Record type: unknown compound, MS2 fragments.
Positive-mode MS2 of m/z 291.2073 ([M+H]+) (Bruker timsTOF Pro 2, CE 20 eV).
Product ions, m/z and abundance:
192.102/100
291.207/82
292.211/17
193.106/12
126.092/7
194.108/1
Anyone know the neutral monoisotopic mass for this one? 290.1994
Annotate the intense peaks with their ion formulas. 192.102 C11H14NO2+; 126.092 C7H12NO+
Neutral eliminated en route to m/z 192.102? C6H13N
Formula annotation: C17H26N2O2
Suggested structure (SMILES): Cc1cc(C(=O)N2CCCCC2C)ccc1NCCCO
Common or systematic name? 3-{[2-methyl-4-(2-methylpiperidine-1-carbonyl)phenyl]amino}propan-1-ol
